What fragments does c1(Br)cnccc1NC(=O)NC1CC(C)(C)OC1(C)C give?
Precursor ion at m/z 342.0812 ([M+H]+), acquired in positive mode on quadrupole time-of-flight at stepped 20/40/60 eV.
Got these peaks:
peakList <- data.frame(MZ = c(93.045, 94.053, 172.971, 198.951, 342.082),
  rel = c(7, 17, 100, 2, 12),
  annotation = c("C5H5N2+", "C5H6N2+", "C5H6BrN2+", "C6H4BrN2O+", "C14H21BrN3O2+"))
CCS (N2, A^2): 179.9
